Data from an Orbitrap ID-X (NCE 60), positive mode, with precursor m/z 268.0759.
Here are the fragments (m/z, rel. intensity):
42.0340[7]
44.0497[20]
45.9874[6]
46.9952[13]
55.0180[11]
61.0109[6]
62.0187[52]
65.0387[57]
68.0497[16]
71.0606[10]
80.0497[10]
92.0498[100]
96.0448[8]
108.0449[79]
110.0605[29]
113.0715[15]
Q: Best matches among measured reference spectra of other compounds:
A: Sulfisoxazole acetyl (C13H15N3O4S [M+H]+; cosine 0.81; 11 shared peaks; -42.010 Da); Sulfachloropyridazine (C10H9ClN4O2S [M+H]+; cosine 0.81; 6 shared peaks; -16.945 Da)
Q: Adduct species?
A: [M+H]+
Q: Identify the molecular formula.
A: C11H13N3O3S
Q: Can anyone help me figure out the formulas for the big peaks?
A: 113.0715 C5H9N2O+, 92.0498 C6H6N+, 68.0497 C4H6N+
Q: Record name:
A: sulfisoxazole
Q: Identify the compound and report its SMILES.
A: Cc1noc(NS(=O)(=O)c2ccc(N)cc2)c1C
